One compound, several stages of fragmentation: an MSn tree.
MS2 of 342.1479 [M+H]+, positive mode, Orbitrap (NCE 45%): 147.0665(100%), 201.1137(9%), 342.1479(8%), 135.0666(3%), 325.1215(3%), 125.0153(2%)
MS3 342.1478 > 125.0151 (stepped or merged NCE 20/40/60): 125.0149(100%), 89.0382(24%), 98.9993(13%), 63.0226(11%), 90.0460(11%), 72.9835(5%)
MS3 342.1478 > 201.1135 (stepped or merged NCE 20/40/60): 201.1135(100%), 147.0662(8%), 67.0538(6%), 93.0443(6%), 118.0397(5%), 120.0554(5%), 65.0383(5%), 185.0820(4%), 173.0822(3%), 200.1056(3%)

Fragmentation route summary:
C18H21ClN5+ -(C11H15N5)-> C7H6Cl+
C18H21ClN5+ -(C7H8ClN)-> C11H13N4+
Q: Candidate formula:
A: C18H20ClN5
Q: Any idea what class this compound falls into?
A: Piperidines / Benzylpiperidines
Q: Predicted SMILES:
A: NC1(Cc2ccc(Cl)cc2)CCN(c2ncnc3[nH]ccc23)CC1
